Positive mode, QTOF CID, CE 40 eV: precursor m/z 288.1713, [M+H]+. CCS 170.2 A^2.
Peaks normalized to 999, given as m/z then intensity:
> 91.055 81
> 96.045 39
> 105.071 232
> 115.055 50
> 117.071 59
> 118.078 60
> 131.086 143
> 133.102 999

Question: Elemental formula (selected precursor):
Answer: C16H22N3O2+
Question: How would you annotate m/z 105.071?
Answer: C8H9+
Question: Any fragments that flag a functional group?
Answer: 91.055 = benzyl/tropylium
Question: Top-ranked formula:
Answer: C16H21N3O2
Question: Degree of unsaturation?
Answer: 8
Question: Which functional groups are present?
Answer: urea; benzene ring
Question: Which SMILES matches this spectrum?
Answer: C(C)(NC(=O)NCc1cc(C)no1)c1cc(C)cc(C)c1
Question: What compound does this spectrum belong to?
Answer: 1-[1-(3,5-dimethylphenyl)ethyl]-3-[(3-methyl-1,2-oxazol-5-yl)methyl]urea
